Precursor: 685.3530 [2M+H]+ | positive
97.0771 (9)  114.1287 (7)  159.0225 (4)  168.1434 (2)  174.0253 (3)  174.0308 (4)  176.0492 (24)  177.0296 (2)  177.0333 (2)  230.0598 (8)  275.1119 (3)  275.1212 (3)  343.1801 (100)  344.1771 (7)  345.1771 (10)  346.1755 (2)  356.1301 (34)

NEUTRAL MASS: 342.1726
FORMULA: C15H26N4O3S
FRAGMENTS: 343.1801 C15H27N4O3S+; 159.0225 C5H7N2O2S+; 114.1287 C7H16N+; 97.0771 C5H9N2+
RDBE: 5
SMILES: CCN(C(=O)CCNS(=O)(=O)c1cn(C)c(C)n1)C1CCCC1
NAME: N-cyclopentyl-3-(1,2-dimethyl-1H-imidazole-4-sulfonamido)-N-ethylpropanamide
INSTRUMENT: Bruker timsTOF Pro 2
COLLISION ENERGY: 20/40/60 eV combined
CCS: 253.2
